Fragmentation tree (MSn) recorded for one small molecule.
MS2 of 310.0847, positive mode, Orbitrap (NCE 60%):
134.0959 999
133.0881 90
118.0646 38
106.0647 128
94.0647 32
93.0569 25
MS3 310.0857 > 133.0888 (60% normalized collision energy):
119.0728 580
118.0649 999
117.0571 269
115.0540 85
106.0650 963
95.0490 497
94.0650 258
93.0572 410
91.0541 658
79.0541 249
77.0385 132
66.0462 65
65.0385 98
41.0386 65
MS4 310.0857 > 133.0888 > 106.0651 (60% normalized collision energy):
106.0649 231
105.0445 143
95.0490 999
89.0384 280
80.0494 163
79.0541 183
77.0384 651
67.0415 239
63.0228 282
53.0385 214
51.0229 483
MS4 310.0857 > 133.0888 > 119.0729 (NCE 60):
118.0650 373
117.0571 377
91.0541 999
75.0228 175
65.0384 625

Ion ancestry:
C13H16N3O4S+ -(C4H5N2O4S)-> C9H11N+ -(C2H3)-> C7H8N+
C13H16N3O4S+ -(C4H5N2O4S)-> C9H11N+ -(CH2)-> C8H9N+
1. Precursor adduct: [M+H]+
2. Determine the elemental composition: C13H15N3O4S
3. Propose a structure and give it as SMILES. CC(C)(C(=O)O)c1ccc(NS(=O)(=O)c2cnc[nH]2)cc1
